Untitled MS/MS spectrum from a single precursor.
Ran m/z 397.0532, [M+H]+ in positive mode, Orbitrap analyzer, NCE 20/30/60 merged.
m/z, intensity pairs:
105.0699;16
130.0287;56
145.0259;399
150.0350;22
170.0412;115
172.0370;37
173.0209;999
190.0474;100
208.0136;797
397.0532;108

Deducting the [M+H]+ adduct from the precursor gives 397.0532 - 1.0073 = 396.0459 Da.
formula_candidates=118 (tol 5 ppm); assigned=C16H11ClF6N2O; error=-1.2 ppm; rdbe=9
Peak-by-peak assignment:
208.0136 C8H6ClF3N+, loss of C8H6F3NO
190.0474 C8H7F3NO+, loss of C8H5ClF3N
173.0209 C8H4F3O+, loss of C8H8ClF3N2
170.0412 C8H6F2NO+, loss of C8H6ClF4N
145.0259 C7H4F3+, loss of C9H8ClF3N2O
130.0287 C8H4NO+, loss of C8H8ClF6N
Best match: Fluopyram (C16H11ClF6N2O), SMILES O=C(NCCc1ncc(C(F)(F)F)cc1Cl)c1ccccc1C(F)(F)F
Likely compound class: Benzene and substituted derivatives / Trifluoromethylbenzenes
